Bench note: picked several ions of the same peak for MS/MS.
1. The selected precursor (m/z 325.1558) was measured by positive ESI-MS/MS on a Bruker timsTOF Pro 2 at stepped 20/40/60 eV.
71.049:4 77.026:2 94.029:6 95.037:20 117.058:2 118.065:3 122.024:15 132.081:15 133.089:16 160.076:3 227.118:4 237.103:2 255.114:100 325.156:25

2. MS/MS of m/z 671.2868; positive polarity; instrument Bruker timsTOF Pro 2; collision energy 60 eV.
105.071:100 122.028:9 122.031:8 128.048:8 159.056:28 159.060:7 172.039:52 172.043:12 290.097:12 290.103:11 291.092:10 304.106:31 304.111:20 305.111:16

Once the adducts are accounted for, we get 324.1485 from 325.1558 as [M+H]+, 324.1488 from 671.2868 as [2M+Na]+.
- Molecular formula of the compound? C19H20N2O3
- Note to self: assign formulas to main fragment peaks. from the [M+H]+ precursor, 255.114 C15H15N2O2+; 133.089 C9H11N+; 132.081 C9H10N+; 122.024 C6H4NO2+; 95.037 C5H5NO+
- Report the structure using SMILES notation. Cc1cccc2c1CCN2C(=O)c1ccnc(OC2CCOC2)c1
